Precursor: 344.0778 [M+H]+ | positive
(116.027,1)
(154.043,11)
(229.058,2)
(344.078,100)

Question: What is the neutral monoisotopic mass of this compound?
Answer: 343.0715
Question: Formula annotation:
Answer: C13H12F3N5OS
Question: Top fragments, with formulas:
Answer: 154.043 C6H8N3S+
Question: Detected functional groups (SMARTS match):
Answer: amide; pyridine; trifluoromethyl
Question: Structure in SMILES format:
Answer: Cc1nnc(N2CC(NC(=O)c3ccc(C(F)(F)F)nc3)C2)s1
Question: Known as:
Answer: N-[1-(5-Methyl-1,3,4-thiadiazol-2-yl)azetidin-3-yl]-6-(trifluoromethyl)pyridine-3-carboxamide
Question: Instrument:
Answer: Orbitrap ID-X
Question: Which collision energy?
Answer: 20% (normalized)
